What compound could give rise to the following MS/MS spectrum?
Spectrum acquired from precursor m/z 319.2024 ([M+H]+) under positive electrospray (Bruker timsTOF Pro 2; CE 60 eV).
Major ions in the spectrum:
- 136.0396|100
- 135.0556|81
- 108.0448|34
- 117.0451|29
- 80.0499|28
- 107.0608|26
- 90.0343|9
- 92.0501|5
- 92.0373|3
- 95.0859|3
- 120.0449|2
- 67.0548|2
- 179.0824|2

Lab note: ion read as [M+H]+, so M = 319.2024 - 1.0073 = 318.1951 Da.
Even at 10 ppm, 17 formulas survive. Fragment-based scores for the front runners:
C11H26N8OS +0.3 ppm, 32%
C18H26N2O3 +2.5 ppm, 100%
C16H23FN6 -5.3 ppm, 32%
C12H27N6O2P +5.7 ppm, 31%
C11H23FN8O2 +7.3 ppm, 31%
Alternative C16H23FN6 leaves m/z 136.0396 unexplained; C18H26N2O3 annotates it as C7H6NO2+.
The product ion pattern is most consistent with C18H26N2O3 (mass error +2.5 ppm, RDBE 7).
What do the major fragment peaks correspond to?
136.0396 C7H6NO2+, loss of C11H21NO
135.0556 C7H7N2O+, loss of C11H20O2
117.0451 C7H5N2+, loss of C11H22O3
108.0448 C6H6NO+, loss of C12H21NO2
107.0608 C6H7N2+, loss of C12H20O3
90.0343 C6H4N+, loss of C12H23NO3
80.0499 C5H6N+, loss of C13H21NO3
Best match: CCOc1nc(C)ccc1C(=O)N1CCOCC12CCCCC2 [C18H26N2O3]
